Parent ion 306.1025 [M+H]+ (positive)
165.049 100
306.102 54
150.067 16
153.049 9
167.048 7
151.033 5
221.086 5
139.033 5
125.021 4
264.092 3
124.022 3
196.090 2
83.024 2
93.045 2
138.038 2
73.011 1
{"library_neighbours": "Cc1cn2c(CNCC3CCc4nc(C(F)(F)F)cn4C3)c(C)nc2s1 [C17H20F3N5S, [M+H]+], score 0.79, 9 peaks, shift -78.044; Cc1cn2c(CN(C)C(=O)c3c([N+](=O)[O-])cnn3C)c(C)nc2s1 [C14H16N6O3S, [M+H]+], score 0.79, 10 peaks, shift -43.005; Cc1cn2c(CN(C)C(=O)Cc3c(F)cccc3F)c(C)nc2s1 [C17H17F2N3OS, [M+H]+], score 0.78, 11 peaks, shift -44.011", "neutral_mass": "305.0946", "candidate_formulas": "C13H15N5O2S (+1.9 ppm), C11H22Cl2FNO3 (-2.8 ppm), C12H17ClF5N (-5.7 ppm); 50 CHNOPSFCl formulas within 10 ppm", "formula": "C13H15N5O2S", "name": "N-({2,6-dimethylimidazo[2,1-b][1,3]thiazol-5-yl}methyl)-N,5-dimethyl-1,2,4-oxadiazole-3-carboxamide", "smiles": "Cc1nc(C(=O)N(C)Cc2c(C)nc3sc(C)cn23)no1", "instrument": "Bruker timsTOF Pro 2", "collision_energy": "20/40/60 eV combined", "ccs": "170.3"}
